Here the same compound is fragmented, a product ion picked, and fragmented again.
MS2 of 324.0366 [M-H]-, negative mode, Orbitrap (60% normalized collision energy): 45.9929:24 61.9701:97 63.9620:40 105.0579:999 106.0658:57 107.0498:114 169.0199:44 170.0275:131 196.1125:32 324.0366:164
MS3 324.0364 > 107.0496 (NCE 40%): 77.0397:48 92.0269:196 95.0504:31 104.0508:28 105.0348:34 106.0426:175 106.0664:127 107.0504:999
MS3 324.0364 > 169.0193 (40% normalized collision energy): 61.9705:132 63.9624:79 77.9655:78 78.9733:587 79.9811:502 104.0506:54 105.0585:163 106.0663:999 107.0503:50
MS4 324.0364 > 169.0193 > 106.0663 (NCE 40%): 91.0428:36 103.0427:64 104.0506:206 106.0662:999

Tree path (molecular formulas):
C14H14NO4S2- -(C7H7O2S)-> C7H7NO2S-
1. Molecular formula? C14H15NO4S2
2. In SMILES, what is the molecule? Cc1ccc(S(=O)(=O)NS(=O)(=O)c2ccc(C)cc2)cc1
